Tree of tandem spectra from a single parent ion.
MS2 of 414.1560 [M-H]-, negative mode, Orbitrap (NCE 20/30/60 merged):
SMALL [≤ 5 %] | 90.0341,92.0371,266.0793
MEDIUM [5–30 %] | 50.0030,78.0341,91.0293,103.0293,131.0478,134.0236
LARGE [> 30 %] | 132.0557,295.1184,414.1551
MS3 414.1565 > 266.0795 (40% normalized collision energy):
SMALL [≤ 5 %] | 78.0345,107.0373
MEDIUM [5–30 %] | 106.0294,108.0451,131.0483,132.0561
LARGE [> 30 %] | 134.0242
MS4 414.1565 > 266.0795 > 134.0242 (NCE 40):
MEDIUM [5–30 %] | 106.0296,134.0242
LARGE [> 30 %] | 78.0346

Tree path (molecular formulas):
C23H20N5O3- -(C9H10NO)-> C14H10N4O2- -(C7H6N3)-> C7H4NO2-
FORMULA	C23H21N5O3
SMILES	CCOc1ccc(NC(=O)Cc2nnc3ccc(C(=O)Nc4ccccc4)cn23)cc1
NAME	3-{[(4-ETHOXYPHENYL)CARBAMOYL]METHYL}-N-PHENYL-[1,2,4]TRIAZOLO[4,3-A]PYRIDINE-6-CARBOXAMIDE
